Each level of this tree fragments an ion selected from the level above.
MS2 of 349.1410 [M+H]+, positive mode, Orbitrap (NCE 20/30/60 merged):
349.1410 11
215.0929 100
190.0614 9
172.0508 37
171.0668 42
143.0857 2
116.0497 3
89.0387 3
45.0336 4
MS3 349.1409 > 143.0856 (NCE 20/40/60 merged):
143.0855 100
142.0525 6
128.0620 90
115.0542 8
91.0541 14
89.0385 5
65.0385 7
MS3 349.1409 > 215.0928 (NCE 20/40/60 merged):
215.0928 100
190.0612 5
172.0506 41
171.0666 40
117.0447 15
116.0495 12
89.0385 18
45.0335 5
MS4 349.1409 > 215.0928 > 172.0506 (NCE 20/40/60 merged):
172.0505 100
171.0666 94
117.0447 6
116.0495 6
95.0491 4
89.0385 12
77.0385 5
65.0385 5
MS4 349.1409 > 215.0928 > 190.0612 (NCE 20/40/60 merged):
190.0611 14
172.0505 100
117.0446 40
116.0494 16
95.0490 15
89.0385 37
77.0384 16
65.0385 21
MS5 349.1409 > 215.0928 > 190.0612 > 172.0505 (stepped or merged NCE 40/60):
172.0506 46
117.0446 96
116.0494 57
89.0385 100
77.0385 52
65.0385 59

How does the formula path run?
C18H17N6O2+ -(C7H6N2O)-> C11H11N4O+ -(C2H5N)-> C9H6N3O+
FORMULA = C18H16N6O2
SMILES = O=C(NCCn1cc(-c2ccco2)cn1)c1cnn(-c2ccccc2)n1
